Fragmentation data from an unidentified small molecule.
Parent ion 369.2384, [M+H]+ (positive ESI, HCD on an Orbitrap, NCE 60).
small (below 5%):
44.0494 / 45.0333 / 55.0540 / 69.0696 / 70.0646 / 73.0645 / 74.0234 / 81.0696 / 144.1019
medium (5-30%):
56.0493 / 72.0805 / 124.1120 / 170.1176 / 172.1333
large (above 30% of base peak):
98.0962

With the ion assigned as [M+H]+, the free molecule has mass 369.2384 - 1.0073 = 368.2311.
Even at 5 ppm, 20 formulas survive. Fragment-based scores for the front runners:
C19H32N2O5 0.0 ppm, 100%
C17H34F2N2O2S +0.6 ppm, 100%
C12H32N8O3S -1.9 ppm, 100%
C13H33N6O4P +2.8 ppm, 100%
C12H29FN8O4 +4.2 ppm, 100%
Parsimony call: C19H32N2O5 (0.0 ppm, RDBE 5) beats C12H32N8O3S, which covers the fragments equally but needs more heteroatom kinds.
The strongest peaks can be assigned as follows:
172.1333 C9H18NO2+, loss of C10H15NO3
170.1176 C9H16NO2+, loss of C10H17NO3
98.0962 C6H12N+, loss of C13H21NO5
72.0805 C4H10N+, loss of C15H23NO5
56.0493 C3H6N+, loss of C16H27NO5
Conclusion: Perindopril, C19H32N2O5, CCCC(NC(C)C(=O)N1C(C(=O)O)CC2CCCCC21)C(=O)OCC.
Chemical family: Amino acids, peptides, and analogues
